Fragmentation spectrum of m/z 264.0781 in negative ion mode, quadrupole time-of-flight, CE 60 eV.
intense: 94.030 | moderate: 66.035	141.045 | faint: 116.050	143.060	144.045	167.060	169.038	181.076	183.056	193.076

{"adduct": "[M-H]-", "formula": "C15H11N3O2", "smiles": "c1ccc2ncc(NC(=O)c3cc[nH]c(=O)c3)cc2c1"}
